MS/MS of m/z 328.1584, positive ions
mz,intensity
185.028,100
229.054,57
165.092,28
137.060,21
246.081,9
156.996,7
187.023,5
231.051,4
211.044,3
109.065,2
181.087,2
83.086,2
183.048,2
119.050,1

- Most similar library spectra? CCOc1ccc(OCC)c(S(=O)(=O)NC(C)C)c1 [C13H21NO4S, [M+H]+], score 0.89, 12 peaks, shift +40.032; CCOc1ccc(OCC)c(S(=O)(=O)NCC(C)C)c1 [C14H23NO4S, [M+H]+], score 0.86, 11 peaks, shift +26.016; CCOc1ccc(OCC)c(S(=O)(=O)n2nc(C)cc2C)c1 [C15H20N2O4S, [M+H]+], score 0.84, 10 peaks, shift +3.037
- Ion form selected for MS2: [M+H]+
- So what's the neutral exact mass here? 327.1504
- Formulas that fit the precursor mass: C16H25NO4S (+2.1 ppm), C17H18FN5O (+4.8 ppm), C9H22FN7O3S (+6.8 ppm), C16H22FNO5 (+8.9 ppm), C13H21N5O5 (-9.6 ppm); 36 CHNOPSFCl formulas within 10 ppm
- MolecularFormula: C16H25NO4S
- Detected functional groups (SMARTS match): sulfonamide; benzene ring
- Deduced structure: c1(OCC)ccc(OCC)cc1S(=O)(=O)NC1CCCCC1
- Give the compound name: N-cyclohexyl-2,5-diethoxybenzene-1-sulfonamide
- Instrument: Bruker timsTOF Pro 2
- Energy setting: 20 eV
- Collision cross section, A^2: 176.5
